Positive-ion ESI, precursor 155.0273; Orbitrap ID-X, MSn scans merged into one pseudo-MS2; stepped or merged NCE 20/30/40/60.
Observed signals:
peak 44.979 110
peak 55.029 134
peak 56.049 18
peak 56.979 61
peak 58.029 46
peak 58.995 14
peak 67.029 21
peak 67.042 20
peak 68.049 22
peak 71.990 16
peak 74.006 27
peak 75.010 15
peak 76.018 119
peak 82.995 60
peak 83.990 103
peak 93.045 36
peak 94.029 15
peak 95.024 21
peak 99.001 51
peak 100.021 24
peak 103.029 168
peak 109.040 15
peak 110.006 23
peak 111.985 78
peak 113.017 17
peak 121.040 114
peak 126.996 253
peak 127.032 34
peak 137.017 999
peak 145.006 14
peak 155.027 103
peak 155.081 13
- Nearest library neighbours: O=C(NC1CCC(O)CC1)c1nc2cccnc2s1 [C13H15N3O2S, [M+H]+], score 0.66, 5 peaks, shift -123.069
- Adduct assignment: [M+H-H2O]+
- Formula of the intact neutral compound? C6H8N2O2S
- Annotated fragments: 137.017 C6H5N2S+, 126.996 C4H3N2OS+, 83.990 C3H2NS+
- Which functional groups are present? carboxylic acid, thiazole
- SMILES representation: CCNc1scnc1C(=O)O
- Record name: 5-(ethylamino)-1,3-thiazole-4-carboxylic acid
